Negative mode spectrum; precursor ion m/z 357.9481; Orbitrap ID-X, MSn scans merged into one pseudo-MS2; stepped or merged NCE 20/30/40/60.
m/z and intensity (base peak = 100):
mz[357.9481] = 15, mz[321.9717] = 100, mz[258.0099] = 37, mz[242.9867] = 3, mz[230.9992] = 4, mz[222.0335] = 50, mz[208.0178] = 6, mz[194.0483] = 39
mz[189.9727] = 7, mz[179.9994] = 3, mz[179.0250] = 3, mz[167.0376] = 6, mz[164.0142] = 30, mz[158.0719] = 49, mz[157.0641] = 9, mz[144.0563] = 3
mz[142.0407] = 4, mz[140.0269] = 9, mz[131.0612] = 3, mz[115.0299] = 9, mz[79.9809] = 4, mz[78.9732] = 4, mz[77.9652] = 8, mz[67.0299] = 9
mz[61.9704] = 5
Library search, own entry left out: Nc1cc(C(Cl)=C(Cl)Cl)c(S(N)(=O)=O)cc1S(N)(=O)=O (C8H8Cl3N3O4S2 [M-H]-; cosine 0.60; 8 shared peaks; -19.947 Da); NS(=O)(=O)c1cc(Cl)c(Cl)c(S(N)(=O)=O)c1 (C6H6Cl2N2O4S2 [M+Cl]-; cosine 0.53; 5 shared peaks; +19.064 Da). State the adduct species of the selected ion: [M-H]-. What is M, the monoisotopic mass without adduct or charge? 358.9568. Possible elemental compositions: C9H4ClFN7O2PS (-1.0 ppm), C7H10Cl2F2NO7P (+3.8 ppm), C9H11Cl2N3O4S2 (-4.0 ppm), C7H5Cl2F2N7O2S (-4.7 ppm); 48 CHNOPSFCl formulas within 5 ppm. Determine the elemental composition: C9H11Cl2N3O4S2. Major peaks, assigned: 321.9717 C9H9ClN3O4S2-, 258.0099 C9H9ClN3O2S-, 222.0335 C9H8N3O2S-. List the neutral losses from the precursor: ClH (hydrogen chloride) to 321.9717. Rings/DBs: 5. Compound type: Thiadiazines / Benzothiadiazines. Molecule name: methyclothiazide. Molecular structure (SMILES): c1c(Cl)c(S(N)(=O)=O)cc2c1NC(CCl)N(C)S2(=O)=O.
